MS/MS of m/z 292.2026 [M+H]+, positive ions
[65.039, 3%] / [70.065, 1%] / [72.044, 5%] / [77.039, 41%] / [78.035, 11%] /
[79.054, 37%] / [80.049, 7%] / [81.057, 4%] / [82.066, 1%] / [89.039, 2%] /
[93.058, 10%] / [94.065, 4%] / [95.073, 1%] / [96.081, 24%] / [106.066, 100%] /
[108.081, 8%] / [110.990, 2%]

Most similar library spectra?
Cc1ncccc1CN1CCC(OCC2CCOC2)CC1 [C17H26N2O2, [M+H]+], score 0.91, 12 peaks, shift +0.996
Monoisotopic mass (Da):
291.1947
Formula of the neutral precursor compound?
C16H25N3O2
Assign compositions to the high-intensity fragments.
106.066 C7H8N+; 96.081 C6H10N+; 79.054 C6H7+; 78.035 C5H4N+; 77.039 C6H5+
Name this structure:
2-{3-hydroxy-1-[(2-methylpyridin-3-yl)methyl]piperidin-3-yl}-N,N-dimethylacetamide
SMILES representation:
Cc1ncccc1CN1CCCC(O)(CC(=O)N(C)C)C1
MS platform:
Bruker timsTOF Pro 2
Which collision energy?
60 eV
CCS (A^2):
167.9
